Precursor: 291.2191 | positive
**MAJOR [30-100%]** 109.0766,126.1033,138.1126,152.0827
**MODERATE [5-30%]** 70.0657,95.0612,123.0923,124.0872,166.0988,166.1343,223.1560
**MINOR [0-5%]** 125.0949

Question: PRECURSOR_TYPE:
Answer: [M+H]+
Question: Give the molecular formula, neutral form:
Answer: C16H26N4O
Question: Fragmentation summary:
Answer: 152.0827 C7H10N3O+; 126.1033 C6H12N3+; 109.0766 C6H9N2+; 95.0612 C5H7N2+; 70.0657 C4H8N+
Question: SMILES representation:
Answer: C1(N(CC(=O)Nc2c(C)nn(C)c2C)C2CCCC2)CC1
Question: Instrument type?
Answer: Bruker timsTOF Pro 2
Question: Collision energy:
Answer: 40 eV
Question: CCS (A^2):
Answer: 170.9
